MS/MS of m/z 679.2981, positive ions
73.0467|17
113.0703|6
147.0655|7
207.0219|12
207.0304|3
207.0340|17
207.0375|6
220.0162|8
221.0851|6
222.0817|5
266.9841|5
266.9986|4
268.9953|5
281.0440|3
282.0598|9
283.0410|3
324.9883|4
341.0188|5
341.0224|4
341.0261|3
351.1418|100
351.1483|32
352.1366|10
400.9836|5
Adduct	[2M+Na]+
Neutral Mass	328.1535
Formula	C17H20N4O3
Rdbe	10
Groups	urea; benzene ring; pyrazole
Smiles	O=C(Nc1cnn(CC2CCCO2)c1)NC1COc2ccccc21
Instrument	Bruker timsTOF Pro 2
Collision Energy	60 eV
Ccs	243.2
